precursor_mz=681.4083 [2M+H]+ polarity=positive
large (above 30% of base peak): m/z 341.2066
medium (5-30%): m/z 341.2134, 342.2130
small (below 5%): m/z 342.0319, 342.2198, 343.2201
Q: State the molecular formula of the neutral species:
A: C18H24N6O
Q: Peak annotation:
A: 341.2066 C18H25N6O+
Q: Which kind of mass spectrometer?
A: Bruker timsTOF Pro 2
Q: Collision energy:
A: 20 eV
Q: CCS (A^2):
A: 268.4
